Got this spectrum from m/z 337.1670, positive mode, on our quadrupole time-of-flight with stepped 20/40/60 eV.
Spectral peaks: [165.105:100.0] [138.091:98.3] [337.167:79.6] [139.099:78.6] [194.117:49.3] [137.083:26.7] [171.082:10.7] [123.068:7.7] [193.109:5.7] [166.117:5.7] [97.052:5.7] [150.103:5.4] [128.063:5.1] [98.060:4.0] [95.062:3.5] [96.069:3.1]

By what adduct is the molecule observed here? [M+H]+. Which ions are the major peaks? 193.109 C9H13N4O+, 171.082 C12H11O+, 139.099 C6H11N4+, 137.083 C6H9N4+, 123.068 C5H7N4+. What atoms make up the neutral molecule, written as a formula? C19H20N4O2. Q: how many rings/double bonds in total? 12. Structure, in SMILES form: c1ccc2c(OC(C)C(=O)Nc3nnc4n3CCCC4)cccc2c1.
